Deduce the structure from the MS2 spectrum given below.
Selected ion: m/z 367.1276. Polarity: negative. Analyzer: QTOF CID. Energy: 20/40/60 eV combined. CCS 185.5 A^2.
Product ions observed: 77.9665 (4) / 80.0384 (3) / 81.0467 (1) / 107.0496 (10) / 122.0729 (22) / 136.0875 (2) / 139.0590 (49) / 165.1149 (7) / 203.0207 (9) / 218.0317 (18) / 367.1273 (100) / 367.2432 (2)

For [M-H]- the neutral molecule weighs 367.1276 + 1.0073 = 368.1349.
formula_candidates=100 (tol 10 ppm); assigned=C16H24N4O2S2; error=+2.2 ppm; rdbe=7
Product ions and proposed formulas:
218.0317 C8H12NO2S2-, loss of C8H11N3
203.0207 C8H11O2S2-, loss of C8H12N4
165.1149 C8H13N4-, loss of C8H10O2S2
139.0590 C8H11S-, loss of C8H12N4O2S
122.0729 C6H8N3-, loss of C10H15NO2S2
77.9665 NO2S-, loss of C16H23N3S
Annotated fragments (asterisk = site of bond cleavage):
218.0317 *N(*)S(=O)(=O)c1ccc(C(C)(C)C)s1
203.0207 *S(=O)(=O)c1ccc(C(C)(C)C)s1
165.1149 *N1CCN(C)C(c2ncc[nH]2)C1
139.0590 *c1ccc(C(C)(C)C)s1
Top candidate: 4-[(5-tert-butylthiophen-2-yl)sulfonyl]-2-(1H-imidazol-2-yl)-1-methylpiperazine, C16H24N4O2S2, SMILES CN1CCN(S(=O)(=O)c2ccc(C(C)(C)C)s2)CC1c1ncc[nH]1
